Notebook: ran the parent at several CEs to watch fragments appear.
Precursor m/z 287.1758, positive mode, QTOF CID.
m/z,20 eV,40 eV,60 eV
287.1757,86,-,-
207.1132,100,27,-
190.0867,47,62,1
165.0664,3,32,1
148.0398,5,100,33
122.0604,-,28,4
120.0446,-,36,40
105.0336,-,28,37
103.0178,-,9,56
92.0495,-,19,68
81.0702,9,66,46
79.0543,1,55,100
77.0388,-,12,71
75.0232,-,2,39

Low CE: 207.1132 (C11H15N2O2+) most intense. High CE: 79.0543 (C6H7+) most intense.
Adduct: [M+H]+
Fragments: 207.1132 C11H15N2O2+, 190.0867 C11H12NO2+, 165.0664 C8H9N2O2+, 148.0398 C8H6NO2+, 122.0604 C7H8NO+, 120.0446 C7H6NO+, 105.0336 C7H5O+, 103.0178 C7H3O+
Formula: C17H22N2O2
Smiles: CCCNC(=O)c1cccc(C(=O)NC2CC=CCC2)c1
